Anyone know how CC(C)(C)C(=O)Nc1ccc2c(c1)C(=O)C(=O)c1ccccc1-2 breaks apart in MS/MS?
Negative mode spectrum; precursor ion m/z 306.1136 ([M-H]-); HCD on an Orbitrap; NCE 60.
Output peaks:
Major, above 30% of base peak: m/z 41.9981 249.0422
Moderate, 5-30%: m/z 192.0450 220.0398 222.0553
Minor, below 5%: m/z 165.0578 221.0476
